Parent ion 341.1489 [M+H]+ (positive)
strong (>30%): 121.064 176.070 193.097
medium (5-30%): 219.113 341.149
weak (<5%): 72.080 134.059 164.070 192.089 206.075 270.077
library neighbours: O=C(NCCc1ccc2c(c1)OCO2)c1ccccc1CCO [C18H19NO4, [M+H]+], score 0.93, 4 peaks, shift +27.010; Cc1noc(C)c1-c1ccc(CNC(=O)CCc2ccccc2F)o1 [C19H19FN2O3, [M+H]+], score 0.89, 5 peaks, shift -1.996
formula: C19H20N2O4
smiles: O=C(NCc1ccc(-c2c(C)noc2C)o1)C(C)Oc1ccccc1
instrument: Orbitrap ID-X
collision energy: 20% (normalized)
